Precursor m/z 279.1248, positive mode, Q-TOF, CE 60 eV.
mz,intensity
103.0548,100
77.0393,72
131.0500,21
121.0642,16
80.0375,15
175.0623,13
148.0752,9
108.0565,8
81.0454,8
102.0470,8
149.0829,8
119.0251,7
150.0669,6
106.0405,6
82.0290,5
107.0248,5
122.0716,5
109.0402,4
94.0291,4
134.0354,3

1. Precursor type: [M+H]+
2. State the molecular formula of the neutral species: C16H14N4O
3. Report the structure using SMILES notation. c12ccc(NC(=O)c3ccc(C=C)cc3)cn1nc(C)n2
